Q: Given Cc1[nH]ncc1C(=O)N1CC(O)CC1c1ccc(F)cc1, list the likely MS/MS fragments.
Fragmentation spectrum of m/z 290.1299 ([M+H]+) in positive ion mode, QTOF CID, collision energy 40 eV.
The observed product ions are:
109.040:100[C5H5N2O+] 123.061:2[C8H8F+] 127.055:4 147.061:12[C10H8F+] 164.087:4[C10H11FN+]
